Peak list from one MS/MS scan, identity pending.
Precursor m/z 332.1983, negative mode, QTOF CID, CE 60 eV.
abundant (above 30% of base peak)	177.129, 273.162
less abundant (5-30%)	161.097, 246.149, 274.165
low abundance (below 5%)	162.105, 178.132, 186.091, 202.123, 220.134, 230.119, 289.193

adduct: [M-H]-
formula: C18H27N3O3
smiles: CC(C)c1cc(C(=O)NC2CCN(C(N)=O)C2)c(O)c(C(C)C)c1
